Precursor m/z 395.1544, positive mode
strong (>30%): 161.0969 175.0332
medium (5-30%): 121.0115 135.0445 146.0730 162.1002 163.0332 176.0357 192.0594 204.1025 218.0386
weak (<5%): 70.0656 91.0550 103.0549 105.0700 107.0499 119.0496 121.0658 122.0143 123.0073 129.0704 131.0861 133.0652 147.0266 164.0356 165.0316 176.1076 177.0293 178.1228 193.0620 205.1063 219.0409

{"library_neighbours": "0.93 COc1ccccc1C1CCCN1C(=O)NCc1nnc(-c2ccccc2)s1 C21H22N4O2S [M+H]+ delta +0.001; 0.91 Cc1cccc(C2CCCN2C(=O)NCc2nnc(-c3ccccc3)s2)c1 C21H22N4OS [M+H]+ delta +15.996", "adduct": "[M+H]+", "candidate_formulas": "C22H28Cl2O2 (+1.2 ppm), C21H22N4O2S (+2.0 ppm), C15H29F3O4S2 (+3.0 ppm), C15H22ClF3N6O (-6.2 ppm), C17H24F2O8 (+8.1 ppm); 142 CHNOPSFCl formulas within 10 ppm", "formula": "C21H22N4O2S", "fragments": "175.0332 C9H7N2S+; 163.0332 C8H7N2S+; 161.0969 C11H13O+", "diagnostic_ions": "91.0550 = benzyl/tropylium", "smiles": "COc1ccc(C2CCCN2C(=O)NCc2nnc(-c3ccccc3)s2)cc1", "name": "2-(4-methoxyphenyl)-N-[(5-phenyl-1,3,4-thiadiazol-2-yl)methyl]pyrrolidine-1-carboxamide", "instrument": "Bruker timsTOF Pro 2", "collision_energy": "40 eV", "ccs": "198.1"}
